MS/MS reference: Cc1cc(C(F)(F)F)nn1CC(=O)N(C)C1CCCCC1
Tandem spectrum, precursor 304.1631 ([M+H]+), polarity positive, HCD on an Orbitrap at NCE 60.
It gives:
**LARGE (over 30%)** 55.054 [C4H7+]; 163.048 [C6H6F3N2+]
**MEDIUM (5 to 30%)** 83.085 [C6H11+]
**SMALL (up to 5%)** 44.049 [C2H6N+]; 72.044 [C3H6NO+]; 115.035; 204.075 [C8H9F3N3+]
